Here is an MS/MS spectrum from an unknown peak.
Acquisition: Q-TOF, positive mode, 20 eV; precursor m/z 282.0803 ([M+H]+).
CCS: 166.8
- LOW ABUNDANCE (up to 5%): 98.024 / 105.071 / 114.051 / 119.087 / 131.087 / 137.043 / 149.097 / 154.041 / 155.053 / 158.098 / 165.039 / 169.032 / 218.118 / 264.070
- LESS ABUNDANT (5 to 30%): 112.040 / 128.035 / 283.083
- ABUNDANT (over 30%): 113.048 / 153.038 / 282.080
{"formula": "C13H15NO4S", "rdbe": "7", "smiles": "COc1cc(CS(=O)(=O)c2ccc(C)c(C)c2)on1"}
